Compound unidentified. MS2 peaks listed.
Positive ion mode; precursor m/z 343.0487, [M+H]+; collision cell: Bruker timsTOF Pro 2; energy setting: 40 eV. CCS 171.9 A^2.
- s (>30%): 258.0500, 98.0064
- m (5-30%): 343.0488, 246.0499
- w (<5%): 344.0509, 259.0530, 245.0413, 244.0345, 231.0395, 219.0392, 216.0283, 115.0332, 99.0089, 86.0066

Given [M+H]+, one obtains M = 343.0487 - 1.0073 = 342.0414 Da.
129 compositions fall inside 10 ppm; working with C16H11FN4S2 (+1.5 ppm; RDBE 13).
Formulas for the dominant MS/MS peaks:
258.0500 C13H9FN3S+, loss of C3H3NS
246.0499 C12H9FN3S+, loss of C4H3NS
231.0395 C12H8FN2S+, loss of C4H4N2S
98.0064 C4H4NS+, loss of C12H8FN3S
86.0066 C3H4NS+, loss of C13H8FN3S
Compound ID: 5-(4-fluorophenyl)-N-[(1,3-thiazol-2-yl)methyl]thieno[2,3-d]pyrimidin-4-amine; molecular formula C16H11FN4S2; SMILES Fc1ccc(-c2csc3ncnc(NCc4nccs4)c23)cc1
